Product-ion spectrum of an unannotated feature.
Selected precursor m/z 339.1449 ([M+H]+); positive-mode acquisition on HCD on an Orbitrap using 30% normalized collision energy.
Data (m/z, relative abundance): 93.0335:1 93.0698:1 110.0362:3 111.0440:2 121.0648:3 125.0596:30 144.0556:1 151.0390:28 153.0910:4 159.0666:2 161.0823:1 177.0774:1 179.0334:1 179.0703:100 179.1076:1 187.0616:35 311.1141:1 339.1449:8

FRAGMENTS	187.0616 C9H7N4O+; 179.0703 C10H11O3+; 153.0910 C9H13O2+; 151.0390 C8H7O3+; 125.0596 C7H9O2+
FORMULA	C18H18N4O3
RDBE	12
SMILES	CCOc1ccc(C(=O)Nc2cccc(-c3ncn[nH]3)c2)cc1OC
